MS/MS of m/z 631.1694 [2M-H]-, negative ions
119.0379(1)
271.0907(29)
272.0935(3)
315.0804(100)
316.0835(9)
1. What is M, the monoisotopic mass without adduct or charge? 316.0882
2. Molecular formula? C16H16N2O3S
3. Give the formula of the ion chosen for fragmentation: C32H31N4O6S2-
4. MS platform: Bruker timsTOF Pro 2
5. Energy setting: 20/40/60 eV combined
6. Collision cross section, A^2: 246.8
